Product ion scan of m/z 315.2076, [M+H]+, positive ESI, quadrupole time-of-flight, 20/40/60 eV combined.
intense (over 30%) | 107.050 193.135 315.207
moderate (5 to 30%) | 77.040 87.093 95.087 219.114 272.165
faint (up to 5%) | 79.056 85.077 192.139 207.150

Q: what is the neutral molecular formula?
C19H26N2O2
Assigned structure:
O=C(CC1=CCCCC1)N1CCN(Cc2cccc(O)c2)CC1
